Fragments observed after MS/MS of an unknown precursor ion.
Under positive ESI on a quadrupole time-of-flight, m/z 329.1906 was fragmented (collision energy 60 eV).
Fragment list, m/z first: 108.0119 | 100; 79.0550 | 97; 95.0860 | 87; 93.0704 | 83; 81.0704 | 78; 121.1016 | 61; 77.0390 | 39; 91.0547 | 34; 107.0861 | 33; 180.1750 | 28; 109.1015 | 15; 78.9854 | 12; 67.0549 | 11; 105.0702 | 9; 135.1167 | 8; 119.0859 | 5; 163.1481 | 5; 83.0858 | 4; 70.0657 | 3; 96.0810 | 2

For [M+H]+ the neutral molecule weighs 329.1906 - 1.0073 = 328.1833.
10 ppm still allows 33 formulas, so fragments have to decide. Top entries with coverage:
C16H26ClFN4 +1.0 ppm, 85%
C14H22F2N6O +3.1 ppm, 85%
C16H28N2O3S +3.8 ppm, 86%
C17H21FN6 +6.6 ppm, 85%
Anyone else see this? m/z 78.9854 fits CH3O2S+ from C16H28N2O3S but nothing from C17H21FN6.
Consensus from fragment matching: C16H28N2O3S (+3.8 ppm error, RDBE 4).
Observed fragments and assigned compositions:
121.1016 C9H13+, loss of C7H16N2O3S
108.0119 C2H6NO2S+, loss of C14H23NO
107.0861 C8H11+, loss of C8H18N2O3S
95.0860 C7H11+, loss of C9H18N2O3S
93.0704 C7H9+, loss of C9H20N2O3S
91.0547 C7H7+, loss of C9H22N2O3S
81.0704 C6H9+, loss of C10H20N2O3S
79.0550 C6H7+, loss of C10H22N2O3S
77.0390 C6H5+, loss of C10H24N2O3S
So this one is N-{3-[2-({bicyclo[2.2.1]heptan-2-yl}methyl)pyrrolidin-1-yl]-3-oxopropyl}methanesulfonamide, C16H28N2O3S, with SMILES CS(=O)(=O)NCCC(=O)N1CCCC1CC1CC2CCC1C2.
